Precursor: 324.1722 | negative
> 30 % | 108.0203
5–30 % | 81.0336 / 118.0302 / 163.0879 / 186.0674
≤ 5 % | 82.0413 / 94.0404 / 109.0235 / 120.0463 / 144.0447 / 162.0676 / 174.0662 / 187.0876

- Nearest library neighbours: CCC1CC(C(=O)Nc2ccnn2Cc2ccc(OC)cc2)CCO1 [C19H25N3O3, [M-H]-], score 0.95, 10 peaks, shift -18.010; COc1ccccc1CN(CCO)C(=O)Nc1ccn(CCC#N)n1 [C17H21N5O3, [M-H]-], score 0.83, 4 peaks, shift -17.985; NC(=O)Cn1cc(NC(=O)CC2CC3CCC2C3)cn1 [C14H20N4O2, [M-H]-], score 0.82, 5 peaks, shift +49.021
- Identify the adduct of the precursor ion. [M-H]-
- Candidate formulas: C12H23N9S (-0.7 ppm), C19H23N3O2 (+1.4 ppm), C14H26F3N3S (-1.5 ppm), C13H25F2N3O4 (-5.6 ppm), C11H28ClN7S (-6.4 ppm); 27 CHNOPSFCl formulas within 10 ppm
- Molecular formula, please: C19H23N3O2
- Elemental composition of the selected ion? C19H22N3O2-
- Which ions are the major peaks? 186.0674 C10H8N3O-; 108.0203 C4H2N3O-
- Canonical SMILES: COc1ccc(Cn2nccc2NC(=O)C2CC3CCC2C3)cc1
- Which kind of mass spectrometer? Bruker timsTOF Pro 2
- CE: 60 eV
- Collision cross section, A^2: 184.7
